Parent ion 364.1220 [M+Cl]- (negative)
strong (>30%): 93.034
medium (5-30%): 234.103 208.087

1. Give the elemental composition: C21H19N3O
2. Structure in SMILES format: c1ccc(Nc2nc3ccccc3n2CCOc2ccccc2)cc1
3. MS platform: Orbitrap ID-X
4. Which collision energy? NCE 60%
